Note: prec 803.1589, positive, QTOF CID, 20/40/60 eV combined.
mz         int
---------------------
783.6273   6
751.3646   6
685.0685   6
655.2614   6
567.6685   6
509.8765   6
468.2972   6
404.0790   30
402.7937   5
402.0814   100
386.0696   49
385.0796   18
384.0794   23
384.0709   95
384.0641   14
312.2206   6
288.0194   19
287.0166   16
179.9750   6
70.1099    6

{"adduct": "[2M+H]+", "formula": "C17H15ClF3N3O3", "smiles": "O=C(NCC1(C(=O)O)CC1)c1ccc(Cn2cc(Cl)c(C(F)(F)F)n2)cc1"}
